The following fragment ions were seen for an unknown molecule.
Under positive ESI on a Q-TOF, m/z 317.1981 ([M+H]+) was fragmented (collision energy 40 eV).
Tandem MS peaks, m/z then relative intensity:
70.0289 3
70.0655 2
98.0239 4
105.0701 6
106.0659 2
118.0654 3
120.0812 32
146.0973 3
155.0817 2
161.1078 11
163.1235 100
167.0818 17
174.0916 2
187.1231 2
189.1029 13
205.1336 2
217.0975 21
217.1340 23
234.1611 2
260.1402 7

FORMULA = C17H24N4O2
NAME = 3-cyclopropyl-1-[3-oxo-3-(4-phenylpiperazin-1-yl)propyl]urea
SMILES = O=C(NCCC(=O)N1CCN(c2ccccc2)CC1)NC1CC1
